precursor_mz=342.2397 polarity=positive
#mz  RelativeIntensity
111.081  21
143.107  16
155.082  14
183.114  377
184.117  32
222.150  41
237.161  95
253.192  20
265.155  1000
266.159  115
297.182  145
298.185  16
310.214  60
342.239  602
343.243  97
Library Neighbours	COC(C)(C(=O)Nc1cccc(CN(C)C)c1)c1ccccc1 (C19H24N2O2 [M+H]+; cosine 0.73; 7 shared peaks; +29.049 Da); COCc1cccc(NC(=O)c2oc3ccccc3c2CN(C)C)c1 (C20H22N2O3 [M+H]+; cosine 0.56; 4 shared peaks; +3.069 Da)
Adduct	[M+H]+
Neutral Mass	341.2315
Candidate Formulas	C14H32FN3O5 (-0.5 ppm), C17H31N3O4 (+2.8 ppm), C15H28FN7O (-4.4 ppm), C17H31F4NO (-5.1 ppm); 20 CHNOPSFCl formulas within 10 ppm
Formula	C17H31N3O4
Groups	ester, amide, methoxy, urea, piperidine
Smiles	COC(=O)C(CNC(=O)C1CCCN(C(=O)N(C)C)C1)CC(C)C
Name	methyl 2-({[1-(dimethylcarbamoyl)piperidin-3-yl]formamido}methyl)-4-methylpentanoate
Instrument	Bruker timsTOF Pro 2
Collision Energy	20 eV
Ccs	186.4
